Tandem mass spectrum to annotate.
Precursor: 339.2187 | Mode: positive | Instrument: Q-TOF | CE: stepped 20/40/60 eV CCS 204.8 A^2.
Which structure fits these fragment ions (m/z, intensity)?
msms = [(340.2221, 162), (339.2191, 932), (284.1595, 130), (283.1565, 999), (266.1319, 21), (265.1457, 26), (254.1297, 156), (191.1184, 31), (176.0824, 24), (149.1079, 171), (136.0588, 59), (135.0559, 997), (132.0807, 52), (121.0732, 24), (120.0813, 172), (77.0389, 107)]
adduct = [M+H]+
neutral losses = C4H8 (butene) to 283.1565
formula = C20H26N4O
name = 1-tert-butyl-5-cyclopropyl-N-(1,2,3,4-tetrahydroisoquinolin-7-yl)-1H-pyrazole-3-carboxamide
smiles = CC(C)(C)n1nc(C(=O)Nc2ccc3c(c2)CNCC3)cc1C1CC1
